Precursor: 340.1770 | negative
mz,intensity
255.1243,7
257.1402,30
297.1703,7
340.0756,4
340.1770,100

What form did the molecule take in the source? [M-H]-. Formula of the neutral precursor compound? C18H23N5O2. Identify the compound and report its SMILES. CNCc1c(C)cc(C(=O)Nc2cn[nH]c2C(=O)NC2CC2)cc1C. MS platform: Orbitrap ID-X. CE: NCE 20%.
